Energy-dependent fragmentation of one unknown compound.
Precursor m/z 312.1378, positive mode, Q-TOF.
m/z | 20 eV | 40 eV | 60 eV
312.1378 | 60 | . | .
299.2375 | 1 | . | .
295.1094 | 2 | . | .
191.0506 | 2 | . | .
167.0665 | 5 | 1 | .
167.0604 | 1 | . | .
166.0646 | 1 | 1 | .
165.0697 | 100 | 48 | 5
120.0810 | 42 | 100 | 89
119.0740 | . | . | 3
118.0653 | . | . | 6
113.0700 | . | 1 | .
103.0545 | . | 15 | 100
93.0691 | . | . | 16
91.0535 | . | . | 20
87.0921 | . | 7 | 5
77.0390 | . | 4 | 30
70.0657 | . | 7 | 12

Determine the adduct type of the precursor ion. [M+H]+
Peak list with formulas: 120.0810 C8H10N+, 103.0545 C8H7+, 93.0691 C7H9+, 91.0535 C7H7+, 77.0390 C6H5+, 70.0657 C4H8N+
What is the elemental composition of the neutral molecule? C14H21N3O3S
Title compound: N-[1-(2-amino-3-phenylpropanoyl)pyrrolidin-3-yl]methanesulfonamide
Structure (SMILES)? CS(=O)(=O)NC1CCN(C(=O)C(N)Cc2ccccc2)C1
